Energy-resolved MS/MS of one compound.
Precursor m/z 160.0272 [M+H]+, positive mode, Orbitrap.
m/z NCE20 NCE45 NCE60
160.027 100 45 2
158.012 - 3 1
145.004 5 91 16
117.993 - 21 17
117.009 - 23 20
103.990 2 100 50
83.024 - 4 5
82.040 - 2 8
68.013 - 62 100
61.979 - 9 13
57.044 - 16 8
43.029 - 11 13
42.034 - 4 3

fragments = 145.004 C4H4ClN3O+, 117.009 C3H4ClN3+
formula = C5H6ClN3O
smiles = COc1cc(Cl)nnc1N
